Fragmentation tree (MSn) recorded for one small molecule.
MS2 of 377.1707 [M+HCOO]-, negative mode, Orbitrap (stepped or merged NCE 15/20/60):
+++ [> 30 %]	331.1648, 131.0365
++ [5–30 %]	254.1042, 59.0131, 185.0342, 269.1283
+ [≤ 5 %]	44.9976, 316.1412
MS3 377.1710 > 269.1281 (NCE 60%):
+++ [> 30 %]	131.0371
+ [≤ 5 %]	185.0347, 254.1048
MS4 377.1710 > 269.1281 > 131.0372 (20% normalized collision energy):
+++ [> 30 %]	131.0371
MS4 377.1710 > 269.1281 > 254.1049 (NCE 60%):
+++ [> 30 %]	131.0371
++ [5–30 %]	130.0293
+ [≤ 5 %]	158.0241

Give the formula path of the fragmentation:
C19H25N2O6- -(C3H8O4)-> C16H17N2O2- -(C8H12NO)-> C8H5NO-
C19H25N2O6- -(C3H8O4)-> C16H17N2O2- -(CH3)-> C15H14N2O2-
Write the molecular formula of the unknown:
C18H24N2O4
Putative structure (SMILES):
C1CCCC1(CNC(=O)c1cc2ccc(OC)cc2[nH]1)OCCO
